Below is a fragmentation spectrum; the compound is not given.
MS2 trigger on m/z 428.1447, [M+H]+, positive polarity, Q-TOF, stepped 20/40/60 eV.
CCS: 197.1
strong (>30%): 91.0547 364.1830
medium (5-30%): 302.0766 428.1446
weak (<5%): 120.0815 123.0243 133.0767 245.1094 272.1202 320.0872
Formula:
C22H22FN3O3S
Propose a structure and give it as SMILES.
O=S(=O)(Cc1ccccc1)N1CCC2(CC1)CC2c1nnc(-c2cccc(F)c2)o1
